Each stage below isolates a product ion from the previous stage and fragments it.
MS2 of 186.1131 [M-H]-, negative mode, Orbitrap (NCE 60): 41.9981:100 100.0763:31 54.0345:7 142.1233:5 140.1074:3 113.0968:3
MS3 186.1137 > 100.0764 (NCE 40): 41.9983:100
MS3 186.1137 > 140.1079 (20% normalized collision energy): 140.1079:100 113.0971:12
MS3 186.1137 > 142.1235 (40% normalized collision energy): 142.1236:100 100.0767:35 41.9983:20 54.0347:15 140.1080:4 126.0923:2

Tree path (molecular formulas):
C9H16NO3- -(C4H6O2)-> C5H10NO-
C9H16NO3- -(CH2O2)-> C8H14NO-
C9H16NO3- -(CO2)-> C8H16NO-
Formula	C9H17NO3
Class	Amino acids, peptides, and analogues
Smiles	CC(C)(C)C(=O)NCCCC(=O)O
Name	Pivagabine
